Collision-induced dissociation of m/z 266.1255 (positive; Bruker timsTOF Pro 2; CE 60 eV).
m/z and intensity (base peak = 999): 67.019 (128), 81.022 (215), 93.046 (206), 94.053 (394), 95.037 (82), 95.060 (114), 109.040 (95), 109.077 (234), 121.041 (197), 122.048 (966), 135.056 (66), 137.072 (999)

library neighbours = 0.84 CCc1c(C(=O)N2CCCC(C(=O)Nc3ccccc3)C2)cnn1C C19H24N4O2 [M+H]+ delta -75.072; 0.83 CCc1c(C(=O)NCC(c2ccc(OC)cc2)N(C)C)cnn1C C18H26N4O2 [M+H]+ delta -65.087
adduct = [M+H]+
formula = C11H15N5O3
precursor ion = C11H16N5O3+
fragments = 137.072 C7H9N2O+, 135.056 C7H7N2O+, 121.041 C6H5N2O+, 109.077 C6H9N2+, 109.040 C5H5N2O+, 94.053 C5H6N2+, 93.046 C5H5N2+
rdbe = 7
smiles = CCc1c(C(=O)N(C)Cc2noc(O)n2)cnn1C
